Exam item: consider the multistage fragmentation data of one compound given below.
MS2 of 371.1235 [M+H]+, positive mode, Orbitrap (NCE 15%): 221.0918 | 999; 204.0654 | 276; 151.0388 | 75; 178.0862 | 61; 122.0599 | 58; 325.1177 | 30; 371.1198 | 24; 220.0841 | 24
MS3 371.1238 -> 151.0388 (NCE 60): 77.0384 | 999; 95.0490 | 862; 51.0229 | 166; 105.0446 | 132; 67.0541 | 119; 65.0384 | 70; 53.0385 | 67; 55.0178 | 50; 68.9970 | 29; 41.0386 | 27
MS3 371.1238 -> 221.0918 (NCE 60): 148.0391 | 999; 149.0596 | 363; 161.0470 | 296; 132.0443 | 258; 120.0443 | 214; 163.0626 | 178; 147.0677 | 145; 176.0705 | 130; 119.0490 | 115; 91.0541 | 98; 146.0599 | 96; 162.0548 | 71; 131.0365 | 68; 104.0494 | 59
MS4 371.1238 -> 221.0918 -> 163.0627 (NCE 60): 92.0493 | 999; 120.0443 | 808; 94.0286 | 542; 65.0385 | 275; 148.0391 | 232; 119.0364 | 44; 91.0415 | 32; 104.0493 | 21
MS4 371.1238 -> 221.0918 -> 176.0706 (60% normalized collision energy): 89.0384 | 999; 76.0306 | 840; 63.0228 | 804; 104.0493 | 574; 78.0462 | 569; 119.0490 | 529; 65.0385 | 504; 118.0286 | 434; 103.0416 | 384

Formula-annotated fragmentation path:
C19H19N2O6+ -(C11H12N2O3)-> C8H7O3+
C19H19N2O6+ -(C8H6O3)-> C11H13N2O3+ -(C2H4NO)-> C9H9NO2+
C19H19N2O6+ -(C8H6O3)-> C11H13N2O3+ -(CH3NO)-> C10H10NO2+
FORMULA	C19H18N2O6
SMILES	OC(=O)C(NC(=O)c1cc2c(OC)ccc(OC)c2[nH]1)c1ccc(O)cc1
NAME	(2R)-(((4,7-dimethoxy-1H-indol-2-yl)carbonyl)amino)(4-hydroxyphenyl)ethanoic acid
